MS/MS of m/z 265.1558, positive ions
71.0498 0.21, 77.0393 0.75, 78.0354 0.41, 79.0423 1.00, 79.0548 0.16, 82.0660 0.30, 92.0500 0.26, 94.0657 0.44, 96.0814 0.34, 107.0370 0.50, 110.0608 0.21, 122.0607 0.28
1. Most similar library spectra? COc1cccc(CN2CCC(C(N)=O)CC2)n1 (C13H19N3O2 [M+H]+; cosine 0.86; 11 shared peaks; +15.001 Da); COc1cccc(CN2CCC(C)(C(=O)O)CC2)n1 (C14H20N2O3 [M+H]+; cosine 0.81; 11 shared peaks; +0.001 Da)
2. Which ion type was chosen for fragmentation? [M+H]+
3. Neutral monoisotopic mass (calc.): 264.1474
4. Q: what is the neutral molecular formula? C14H20N2O3
5. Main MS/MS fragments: 107.0370 C6H5NO+; 94.0657 C6H8N+; 79.0423 C5H5N+; 78.0354 C5H4N+; 77.0393 C6H5+
6. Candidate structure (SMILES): COc1cccc(CN2CCC(CC(=O)O)CC2)n1
7. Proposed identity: 2-{1-[(6-methoxypyridin-2-yl)methyl]piperidin-4-yl}acetic acid
8. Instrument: Bruker timsTOF Pro 2
9. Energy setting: 60 eV
10. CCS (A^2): 161.3
